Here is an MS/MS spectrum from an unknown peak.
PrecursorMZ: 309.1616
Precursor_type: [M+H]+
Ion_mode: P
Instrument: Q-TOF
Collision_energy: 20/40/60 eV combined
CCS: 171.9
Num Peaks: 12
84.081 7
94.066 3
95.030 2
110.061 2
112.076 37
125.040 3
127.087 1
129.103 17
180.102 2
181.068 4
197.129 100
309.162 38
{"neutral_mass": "308.1536", "formula": "C16H21FN2O3", "rdbe": "7", "smiles": "NC(=O)C1CCN(C(=O)CCCOc2ccc(F)cc2)CC1"}
